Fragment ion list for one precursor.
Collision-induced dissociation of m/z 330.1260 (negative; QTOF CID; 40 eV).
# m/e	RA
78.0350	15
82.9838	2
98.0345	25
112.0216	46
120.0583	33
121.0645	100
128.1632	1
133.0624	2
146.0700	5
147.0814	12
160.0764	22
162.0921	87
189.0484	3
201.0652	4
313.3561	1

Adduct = [M-H]-
Formula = C17H21N3O2S
Rdbe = 9
Smiles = Cc1cccc2c1OCC(NC(=O)NCc1ncc(CC)s1)C2
